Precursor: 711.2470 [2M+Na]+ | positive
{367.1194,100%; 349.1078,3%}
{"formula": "C17H17FN4O3", "instrument": "Bruker timsTOF Pro 2", "collision_energy": "60 eV", "ccs": "254.3"}
